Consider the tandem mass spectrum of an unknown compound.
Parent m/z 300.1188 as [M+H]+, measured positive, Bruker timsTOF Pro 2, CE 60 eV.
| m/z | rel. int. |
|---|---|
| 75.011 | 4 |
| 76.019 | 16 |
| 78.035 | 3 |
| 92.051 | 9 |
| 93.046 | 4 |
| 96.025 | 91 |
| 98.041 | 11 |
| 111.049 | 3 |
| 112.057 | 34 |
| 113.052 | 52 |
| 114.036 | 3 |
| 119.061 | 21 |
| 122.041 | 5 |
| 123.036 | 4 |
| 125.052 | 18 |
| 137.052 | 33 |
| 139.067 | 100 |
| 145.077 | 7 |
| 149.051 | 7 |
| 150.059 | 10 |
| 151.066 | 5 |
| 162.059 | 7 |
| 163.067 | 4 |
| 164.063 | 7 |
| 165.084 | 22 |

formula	C13H18FN3O2S
smiles	N1(C2CCS(=O)(=O)C2)CCN(c2ncccc2F)CC1
